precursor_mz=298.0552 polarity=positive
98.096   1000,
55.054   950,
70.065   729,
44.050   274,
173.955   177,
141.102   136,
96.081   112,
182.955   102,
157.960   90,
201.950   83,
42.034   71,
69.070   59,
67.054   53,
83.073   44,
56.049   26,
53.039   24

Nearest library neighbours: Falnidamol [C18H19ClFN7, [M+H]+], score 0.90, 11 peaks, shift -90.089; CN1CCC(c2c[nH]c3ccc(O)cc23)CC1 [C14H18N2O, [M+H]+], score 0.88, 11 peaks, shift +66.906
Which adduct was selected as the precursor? [M+H]+
Which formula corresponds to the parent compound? C12H16BrN3O
Which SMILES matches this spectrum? CN1CCC(NC(=O)c2ncccc2Br)CC1
Instrument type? Orbitrap ID-X
Energy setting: 60% (normalized)
